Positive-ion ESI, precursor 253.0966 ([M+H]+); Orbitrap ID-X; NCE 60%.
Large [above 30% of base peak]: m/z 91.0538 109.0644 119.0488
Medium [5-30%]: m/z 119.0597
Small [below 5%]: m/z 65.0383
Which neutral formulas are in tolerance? C7H16N4O4S (+0.4 ppm), C15H12N2O2 (-2.2 ppm), C6H14FN6O2P (-2.6 ppm); 10 CHNOPSFCl formulas within 5 ppm. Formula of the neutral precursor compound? C15H12N2O2. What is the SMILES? Cc1ccc(C(=O)Nc2noc3ccccc23)cc1. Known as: BAMB-4.
